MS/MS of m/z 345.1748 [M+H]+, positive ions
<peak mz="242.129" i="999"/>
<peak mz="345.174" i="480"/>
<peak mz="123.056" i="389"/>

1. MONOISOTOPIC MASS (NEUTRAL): 344.1671
2. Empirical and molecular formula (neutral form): C18H24N4OS
3. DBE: 9
4. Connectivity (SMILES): Cc1ccc(CN2CCSCC2)cc1NC(=O)c1cnn(C)c1C
5. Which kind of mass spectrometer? Bruker timsTOF Pro 2
6. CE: 20 eV
7. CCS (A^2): 188.8
